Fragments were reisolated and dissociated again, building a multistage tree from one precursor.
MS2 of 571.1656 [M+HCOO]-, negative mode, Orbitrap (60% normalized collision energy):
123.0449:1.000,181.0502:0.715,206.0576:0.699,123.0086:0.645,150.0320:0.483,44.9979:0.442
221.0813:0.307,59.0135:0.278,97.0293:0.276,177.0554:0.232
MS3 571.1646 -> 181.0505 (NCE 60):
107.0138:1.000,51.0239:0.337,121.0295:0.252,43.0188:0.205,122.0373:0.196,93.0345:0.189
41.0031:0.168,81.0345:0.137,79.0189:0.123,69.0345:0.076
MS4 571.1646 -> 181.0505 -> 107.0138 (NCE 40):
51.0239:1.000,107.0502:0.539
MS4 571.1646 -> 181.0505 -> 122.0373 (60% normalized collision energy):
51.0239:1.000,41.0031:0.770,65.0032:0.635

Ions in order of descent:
C25H31O15- -(C16H22O11)-> C9H9O4- -(C3H6O2)-> C6H3O2-
C25H31O15- -(C16H22O11)-> C9H9O4- -(C2H3O2)-> C7H6O2-
Which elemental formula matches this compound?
C24H30O13
What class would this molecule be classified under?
Tannins / Hydrolyzable tannins
Metabolite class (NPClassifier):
Terpenoids / Monoterpenoids / Iridoids monoterpenoids
Compound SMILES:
COc1ccc(C(=O)OC2C3C=COC(OC4OC(CO)C(O)C(O)C4O)C3C3(CO)OC23)cc1OC
What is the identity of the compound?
6-O-Veratroylcatalpol
Occurrence, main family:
Plantaginaceae
